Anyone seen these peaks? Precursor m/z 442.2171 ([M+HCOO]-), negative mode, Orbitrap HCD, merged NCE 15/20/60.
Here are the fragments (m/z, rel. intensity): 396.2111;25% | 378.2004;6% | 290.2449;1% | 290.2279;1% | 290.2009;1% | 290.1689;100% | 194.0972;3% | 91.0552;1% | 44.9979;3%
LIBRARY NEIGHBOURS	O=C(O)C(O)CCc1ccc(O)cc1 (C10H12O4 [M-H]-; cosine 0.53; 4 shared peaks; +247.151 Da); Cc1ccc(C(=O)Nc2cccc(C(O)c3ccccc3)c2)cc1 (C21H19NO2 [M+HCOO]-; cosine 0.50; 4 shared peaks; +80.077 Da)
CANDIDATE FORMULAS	C17H30F3N3O4 (+0.1 ppm), C23H31N3OS (+0.3 ppm), C13H32FN9S2 (-4.3 ppm); 28 CHNOPSFCl formulas within 5 ppm
FORMULA	C23H31N3OS
PRECURSOR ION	C24H32N3O3S-
FRAGMENTS	396.2111 C23H30N3OS-; 378.2004 C23H28N3S-; 290.1689 C16H24N3S-
NEUTRAL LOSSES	CH2O2 (formic acid from the adduct) to 396.2111
RDBE	10
SMILES	CN(C)C1CCCCC1NC(=S)NC(c1ccccc1)C(O)c1ccccc1
